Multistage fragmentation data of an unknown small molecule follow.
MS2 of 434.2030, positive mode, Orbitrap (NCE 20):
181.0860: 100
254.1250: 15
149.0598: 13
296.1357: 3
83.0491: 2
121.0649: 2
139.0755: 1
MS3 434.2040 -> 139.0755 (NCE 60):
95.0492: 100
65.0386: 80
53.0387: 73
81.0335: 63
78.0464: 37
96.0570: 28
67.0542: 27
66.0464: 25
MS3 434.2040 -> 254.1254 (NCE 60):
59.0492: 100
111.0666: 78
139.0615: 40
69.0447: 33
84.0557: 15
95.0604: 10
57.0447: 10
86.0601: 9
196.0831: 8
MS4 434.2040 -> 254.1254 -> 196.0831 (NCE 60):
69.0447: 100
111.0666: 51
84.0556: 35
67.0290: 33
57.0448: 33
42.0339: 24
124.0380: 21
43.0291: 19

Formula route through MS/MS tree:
C20H28N5O6+ -(C12H17N5O4)-> C8H11O2+
C20H28N5O6+ -(C10H12O3)-> C10H16N5O3+ -(C3H6O)-> C7H10N5O2+
By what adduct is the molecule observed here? [M+H]+
Provide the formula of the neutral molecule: C20H27N5O6
Any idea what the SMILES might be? COCCn1c(NC(CO)c2ccc(OC)c(OC)c2)nc2c1c(=O)n(C)c(=O)n2C
What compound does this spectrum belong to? Sdz mks 492
